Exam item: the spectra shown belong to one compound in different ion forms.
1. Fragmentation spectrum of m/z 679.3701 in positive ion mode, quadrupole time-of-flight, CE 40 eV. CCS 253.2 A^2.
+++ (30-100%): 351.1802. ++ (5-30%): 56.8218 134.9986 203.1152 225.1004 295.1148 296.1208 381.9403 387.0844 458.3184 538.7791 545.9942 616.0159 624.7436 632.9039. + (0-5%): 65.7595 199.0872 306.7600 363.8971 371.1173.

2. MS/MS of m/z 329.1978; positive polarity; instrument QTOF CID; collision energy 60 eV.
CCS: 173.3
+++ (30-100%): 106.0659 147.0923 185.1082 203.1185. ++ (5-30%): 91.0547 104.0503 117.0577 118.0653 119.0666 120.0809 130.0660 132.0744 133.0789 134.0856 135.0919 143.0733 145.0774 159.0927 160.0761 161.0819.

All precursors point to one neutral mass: 328.1904 from 679.3701 as [2M+Na]+; 328.1905 from 329.1978 as [M+H]+.
Q: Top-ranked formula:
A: C18H24N4O2
Q: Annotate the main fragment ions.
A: from the [M+H]+ precursor, 203.1185 C12H15N2O+, 185.1082 C12H13N2+, 147.0923 C9H11N2+, 117.0577 C8H7N+, 106.0659 C7H8N+
Q: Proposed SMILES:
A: C1CCC(=O)N1c1cccc(NC(C)c2nc(C(C)(C)C)no2)c1
Q: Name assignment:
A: 1-(3-{[1-(3-tert-butyl-1,2,4-oxadiazol-5-yl)ethyl]amino}phenyl)pyrrolidin-2-one
